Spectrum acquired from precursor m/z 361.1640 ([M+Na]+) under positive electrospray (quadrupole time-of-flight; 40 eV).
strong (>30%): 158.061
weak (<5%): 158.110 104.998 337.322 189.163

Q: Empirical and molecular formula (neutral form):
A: C19H22N4O2
Q: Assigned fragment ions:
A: 158.061 C10H8NO+
Q: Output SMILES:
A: Cc1nc(C2(NC(=O)c3cn(C)c4ccccc34)CCCCC2)no1
